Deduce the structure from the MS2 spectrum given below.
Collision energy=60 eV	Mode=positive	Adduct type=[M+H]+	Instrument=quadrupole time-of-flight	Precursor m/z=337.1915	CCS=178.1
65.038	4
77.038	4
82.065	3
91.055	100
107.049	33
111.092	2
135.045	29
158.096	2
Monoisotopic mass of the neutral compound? 336.1838. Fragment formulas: 135.045 C8H7O2+; 107.049 C7H7O+; 91.055 C7H7+; 82.065 C5H8N+; 77.038 C6H5+; 65.038 C5H5+. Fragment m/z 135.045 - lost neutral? C13H18N2. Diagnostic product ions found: 91.055 = benzyl/tropylium; 77.038 = phenyl. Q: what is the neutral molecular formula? C21H24N2O2. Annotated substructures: carboxylic acid; tertiary amine; benzene ring; pyrrolidine. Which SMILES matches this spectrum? O=C(O)c1ccc(CN2CC3CCN(Cc4ccccc4)C3C2)cc1. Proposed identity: rac-4-{[(3aR,6aR)-1-benzyl-octahydropyrrolo[3,4-b]pyrrol-5-yl]methyl}benzoic acid.
